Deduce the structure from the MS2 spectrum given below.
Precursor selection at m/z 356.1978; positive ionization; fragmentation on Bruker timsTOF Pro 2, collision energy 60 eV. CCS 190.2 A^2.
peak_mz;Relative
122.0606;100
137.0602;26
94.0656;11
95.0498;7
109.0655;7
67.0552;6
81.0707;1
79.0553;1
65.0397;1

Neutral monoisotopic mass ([M+H]+): 356.1978 - 1.0073 = 355.1905 Da
With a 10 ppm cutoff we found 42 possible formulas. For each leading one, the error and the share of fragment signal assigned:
C17H26FN3O4 -0.6 ppm, 100%
C13H25N9OS +0.7 ppm, 100%
C18H30NO4P -2.0 ppm, 100%
C20H25N3O3 +2.6 ppm, 100%
Tied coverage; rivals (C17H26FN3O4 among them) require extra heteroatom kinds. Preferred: C20H25N3O3, +2.6 ppm, RDBE 10.
Annotated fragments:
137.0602 C8H9O2+, loss of C12H17N3O
122.0606 C7H8NO+, loss of C13H18N2O2
109.0655 C7H9O+, loss of C13H17N3O2
95.0498 C6H7O+, loss of C14H19N3O2
94.0656 C6H8N+, loss of C14H18N2O3
67.0552 C5H7+, loss of C15H19N3O3
Product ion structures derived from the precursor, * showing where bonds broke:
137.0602 *C(=O)c1c(C)oc(C)c1C
122.0606 *C(=O)c1cc(C)n(C)c1
109.0655 *c1c(C)oc(C)c1C
94.0656 *c1cc(C)n(C)c1
With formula C20H25N3O3, the structure that explains the spectrum is Cc1oc(C)c(C(=O)N2CC3CC2CN3C(=O)c2cc(C)n(C)c2)c1C.
